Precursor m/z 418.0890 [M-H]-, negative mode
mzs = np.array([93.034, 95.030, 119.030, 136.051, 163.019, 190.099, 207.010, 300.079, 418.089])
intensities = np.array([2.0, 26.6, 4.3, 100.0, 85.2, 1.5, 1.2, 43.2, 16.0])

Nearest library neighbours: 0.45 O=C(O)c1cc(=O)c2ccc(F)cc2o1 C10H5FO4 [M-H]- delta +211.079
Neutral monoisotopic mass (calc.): 419.0951
Candidate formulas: C13H21Cl2F6N3O (-0.7 ppm), C11H23ClN5O8P (-2.4 ppm), C10H20F2N7O5PS (+2.5 ppm), C19H18FN3O5S (+2.8 ppm), C22H23ClFNS2 (+4.4 ppm); 113 CHNOPSFCl formulas within 5 ppm
Which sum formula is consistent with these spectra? C19H18FN3O5S
Which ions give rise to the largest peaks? 300.079 C15H11FN3O3-; 136.051 C6H6N3O-; 119.030 C8H4F-
Assigned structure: Cc1nn(C2CCS(=O)(=O)C2)c(C)c1NC(=O)c1cc(=O)c2ccc(F)cc2o1
Which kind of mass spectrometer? Orbitrap ID-X
CE: NCE 20/30/60 merged
